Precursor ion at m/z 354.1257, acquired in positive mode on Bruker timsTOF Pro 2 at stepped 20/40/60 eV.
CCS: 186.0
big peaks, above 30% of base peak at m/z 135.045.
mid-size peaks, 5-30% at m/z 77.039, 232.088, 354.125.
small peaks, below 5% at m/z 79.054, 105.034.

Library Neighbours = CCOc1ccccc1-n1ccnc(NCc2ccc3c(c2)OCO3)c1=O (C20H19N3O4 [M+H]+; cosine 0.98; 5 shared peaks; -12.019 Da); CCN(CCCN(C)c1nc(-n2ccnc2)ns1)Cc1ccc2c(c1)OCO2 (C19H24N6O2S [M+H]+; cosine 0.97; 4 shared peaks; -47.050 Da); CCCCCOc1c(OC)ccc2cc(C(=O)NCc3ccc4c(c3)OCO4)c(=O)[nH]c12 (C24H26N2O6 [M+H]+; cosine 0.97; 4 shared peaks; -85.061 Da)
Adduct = [M+H]+
Neutral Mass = 353.1176
Formula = C19H16FN3O3
Smiles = Cc1ccc(-n2ccnc(NCc3ccc4c(c3)OCO4)c2=O)cc1F
